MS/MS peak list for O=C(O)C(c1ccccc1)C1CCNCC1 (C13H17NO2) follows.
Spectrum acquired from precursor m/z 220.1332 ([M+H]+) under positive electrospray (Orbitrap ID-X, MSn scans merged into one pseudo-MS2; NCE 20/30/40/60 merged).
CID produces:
strong (>30%): 174.128 [C12H16N+] 220.133 [C13H18NO2+] 82.065 [C5H8N+]
medium (5-30%): 91.054 [C7H7+] 117.070 [C9H9+] 202.123 [C13H16NO+] 132.081 83.073 [C5H9N+] 145.101 [C11H13+] 105.070 [C8H9+] 56.049 [C3H6N+] 68.049 [C4H6N+]
